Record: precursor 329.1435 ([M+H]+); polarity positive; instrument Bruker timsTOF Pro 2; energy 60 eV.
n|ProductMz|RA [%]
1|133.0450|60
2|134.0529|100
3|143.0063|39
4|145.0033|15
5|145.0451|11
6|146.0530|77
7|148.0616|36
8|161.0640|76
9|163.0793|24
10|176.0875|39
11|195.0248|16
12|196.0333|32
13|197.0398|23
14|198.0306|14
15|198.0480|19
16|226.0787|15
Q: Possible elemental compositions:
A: C16H22ClFN2O2 (+2.6 ppm), C14H18F2N4O3 (+4.7 ppm), C12H20F4N4S (+5.3 ppm), C13H26ClFN2O2S (-7.7 ppm), C11H20ClF3N6 (-8.5 ppm); 49 CHNOPSFCl formulas within 10 ppm
Q: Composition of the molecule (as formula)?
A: C16H22ClFN2O2
Q: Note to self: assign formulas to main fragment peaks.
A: 161.0640 C10H8FN+; 146.0530 C10H7F+; 134.0529 C9H7F+
Q: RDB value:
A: 6
Q: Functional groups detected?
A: amide, methoxy, tertiary amine, benzene ring, pyrrolidine, aryl fluoride, aryl chloride
Q: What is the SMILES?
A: CCN1CCC(NC(=O)C(C)OC)C1c1ccc(Cl)c(F)c1
